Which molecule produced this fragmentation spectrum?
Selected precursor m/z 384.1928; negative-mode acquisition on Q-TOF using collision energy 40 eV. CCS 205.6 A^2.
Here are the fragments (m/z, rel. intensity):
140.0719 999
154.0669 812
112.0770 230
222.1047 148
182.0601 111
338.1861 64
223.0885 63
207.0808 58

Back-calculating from [M+HCOO]-, 384.1928 - 44.9982 yields a neutral mass of 339.1946 Da.
27 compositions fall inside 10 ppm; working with C20H25N3O2 (-0.2 ppm; RDBE 10).
Assign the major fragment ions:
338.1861 C20H24N3O2-, loss of formic acid from the adduct (CH2O2)
223.0885 C14H11N2O-, loss of C7H15NO3
222.1047 C14H12N3-, loss of C7H14O4
154.0669 C11H8N-, loss of C10H18N2O4
140.0719 C7H10NO2-, loss of C14H16N2O2
112.0770 C6H10NO-, loss of C15H16N2O3
Annotated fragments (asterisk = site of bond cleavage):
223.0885 *C(=O)NC(C)c1ccc(-c2ccncc2)cc1
154.0669 *c1ccc(-c2ccncc2)cc1
140.0719 *C(=O)NC1CCCCC1O
112.0770 *NC1CCCCC1O
The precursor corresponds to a C20H25N3O2 species with structure CC(NC(=O)NC1CCCCC1O)c1ccc(-c2ccncc2)cc1.
